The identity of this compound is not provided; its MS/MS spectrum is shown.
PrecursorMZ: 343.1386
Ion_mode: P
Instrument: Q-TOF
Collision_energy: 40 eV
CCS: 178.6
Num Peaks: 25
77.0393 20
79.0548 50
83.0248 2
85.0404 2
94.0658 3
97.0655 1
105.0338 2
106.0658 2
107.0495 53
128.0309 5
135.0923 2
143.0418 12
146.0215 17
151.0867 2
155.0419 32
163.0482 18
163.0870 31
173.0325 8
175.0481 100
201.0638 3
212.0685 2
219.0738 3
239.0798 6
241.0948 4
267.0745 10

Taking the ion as [M+H]+, the neutral mass is 343.1386 - 1.0073 = 342.1313 Da.
Elemental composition C15H17F3N4O2 (+2.8 ppm, RDBE 8), picked from 67 formulas within 10 ppm.
Which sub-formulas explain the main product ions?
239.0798 C12H10F3N2+, loss of C3H8N2O2
175.0481 C7H6F3N2+, loss of C8H12N2O2
173.0325 C7H4F3N2+, loss of C8H14N2O2
163.0870 C9H11N2O+, loss of C6H7F3N2O
163.0482 C6H6F3N2+, loss of C9H12N2O2
155.0419 C7H5F2N2+, loss of C8H13FN2O2
146.0215 C6H3F3N+, loss of C9H15N3O2
143.0418 C6H5F2N2+, loss of C9H13FN2O2
79.0548 C6H7+, loss of C9H11F3N4O2
Explained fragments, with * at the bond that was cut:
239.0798 *C1CC(*)C(CNc2cccc(C(F)(F)F)n2)C1
175.0481 *CNc1cccc(C(F)(F)F)n1
173.0325 *CNc1cccc(C(F)(F)F)n1
163.0870 *CC1CC(c2nc(C)no2)CC1*
Identified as c1(C)noc(C2CC(O)C(CNc3cccc(C(F)(F)F)n3)C2)n1 (molecular formula C15H17F3N4O2).
